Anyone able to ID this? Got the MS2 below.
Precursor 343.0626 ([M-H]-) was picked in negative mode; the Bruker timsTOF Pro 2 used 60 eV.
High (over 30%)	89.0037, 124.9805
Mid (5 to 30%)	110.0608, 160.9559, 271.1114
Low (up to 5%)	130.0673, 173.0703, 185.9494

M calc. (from [M-H]-): 343.0626 + 1.0073 = 344.0699 Da
10 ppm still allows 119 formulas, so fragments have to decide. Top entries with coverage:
C9H15F2N4O6P +0.4 ppm, 96%
C7H17F4N4O3PS +1.1 ppm, 96%
C15H18Cl2N2O3 +1.2 ppm, 96%
C14H18ClN2O4P +1.8 ppm, 96%
C12H17N4O4PS -2.7 ppm, 94%
Fragment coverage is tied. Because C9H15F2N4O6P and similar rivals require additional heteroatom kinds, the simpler C15H18Cl2N2O3 is chosen (+1.2 ppm; RDBE 7).
Major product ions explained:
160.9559 C6H3Cl2O-, loss of C9H14N2O2
124.9805 C6H2ClO-, loss of C9H15ClN2O2
110.0608 C6H8NO-, loss of C9H9Cl2NO2
89.0037 C6HO-, loss of C9H16Cl2N2O2
Solution: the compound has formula C15H18Cl2N2O3 and SMILES CN(C)C(=O)C1CCCN(C(=O)c2c(O)cc(Cl)cc2Cl)C1.
